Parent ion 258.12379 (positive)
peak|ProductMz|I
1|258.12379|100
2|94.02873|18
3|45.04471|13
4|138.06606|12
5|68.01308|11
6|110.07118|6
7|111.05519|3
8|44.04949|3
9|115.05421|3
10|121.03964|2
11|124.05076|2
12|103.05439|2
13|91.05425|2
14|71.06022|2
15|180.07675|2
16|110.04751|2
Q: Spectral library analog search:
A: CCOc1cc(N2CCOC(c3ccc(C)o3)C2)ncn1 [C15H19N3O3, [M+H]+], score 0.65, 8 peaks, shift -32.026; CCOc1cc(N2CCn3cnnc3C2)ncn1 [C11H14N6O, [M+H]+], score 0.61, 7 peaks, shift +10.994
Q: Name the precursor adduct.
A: [M+H]+
Q: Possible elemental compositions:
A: C14H15N3O2 (+0.3 ppm), C11H19ClF3N (+2.7 ppm), C9H16ClN7 (+3.7 ppm), C11H16FN3O3 (-4.1 ppm); 8 CHNOPSFCl formulas within 5 ppm
Q: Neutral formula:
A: C14H15N3O2
Q: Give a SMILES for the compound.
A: O=c1cc(N2CCOC(c3ccccc3)C2)nc[nH]1
Q: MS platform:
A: Orbitrap ID-X, MSn scans merged into one pseudo-MS2
Q: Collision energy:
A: merged NCE 20/40/45/60
